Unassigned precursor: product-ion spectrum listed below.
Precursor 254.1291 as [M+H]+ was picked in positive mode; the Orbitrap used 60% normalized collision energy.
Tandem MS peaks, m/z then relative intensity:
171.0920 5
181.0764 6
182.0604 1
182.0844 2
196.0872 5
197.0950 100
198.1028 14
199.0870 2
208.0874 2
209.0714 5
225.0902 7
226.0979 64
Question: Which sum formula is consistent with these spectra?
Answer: C15H15N3O
Question: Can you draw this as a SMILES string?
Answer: c1cc2c(N)c3cc(OCC)ccc3nc2cc1N
Question: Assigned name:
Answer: Ethacridine
